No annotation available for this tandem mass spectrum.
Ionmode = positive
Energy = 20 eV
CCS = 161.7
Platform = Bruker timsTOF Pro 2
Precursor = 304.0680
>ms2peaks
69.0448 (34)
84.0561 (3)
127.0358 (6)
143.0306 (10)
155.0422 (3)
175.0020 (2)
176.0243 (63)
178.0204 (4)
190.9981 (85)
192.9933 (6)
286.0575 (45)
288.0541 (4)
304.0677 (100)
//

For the [M+H]+ case the neutral comes to 304.0680 - 1.0073 = 303.0607 Da.
Candidates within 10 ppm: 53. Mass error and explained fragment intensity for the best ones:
C10H11F2N5O2S +1.9 ppm, 99%
C8H16F2N3O3PS -3.6 ppm, 98%
C7H9F4N5O4 +5.5 ppm, 97%
C10H11F2N5O2S is favoured by the fragmentation data (+1.9 ppm; RDBE 7).
So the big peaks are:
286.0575 C10H10F2N5OS+, loss of water (H2O)
190.9981 C7H5F2O2S+, loss of C3H7N5
176.0243 C3H6N5O2S+, loss of C7H6F2
127.0358 C7H5F2+, loss of C3H7N5O2S
Final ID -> Cc1cc(S(=O)(=O)NCc2nnn(C)n2)c(F)cc1F | C10H11F2N5O2S
